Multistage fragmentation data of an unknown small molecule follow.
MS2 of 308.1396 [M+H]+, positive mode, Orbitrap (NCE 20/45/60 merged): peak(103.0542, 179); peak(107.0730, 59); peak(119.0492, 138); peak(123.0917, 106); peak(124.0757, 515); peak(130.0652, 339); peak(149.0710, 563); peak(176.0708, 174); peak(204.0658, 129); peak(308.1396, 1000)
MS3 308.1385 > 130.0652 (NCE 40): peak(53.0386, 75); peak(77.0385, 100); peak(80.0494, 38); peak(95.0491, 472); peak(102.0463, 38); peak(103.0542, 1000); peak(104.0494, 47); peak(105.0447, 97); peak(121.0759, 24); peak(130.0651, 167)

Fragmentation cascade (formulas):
C18H18N3O2+ -(C9H10N2O2)-> C9H8N+
{"formula": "C18H17N3O2", "smiles": "o1cnc(C(=O)Nc2cc(C)nc(C)c2)c1-c1ccc(C)cc1"}
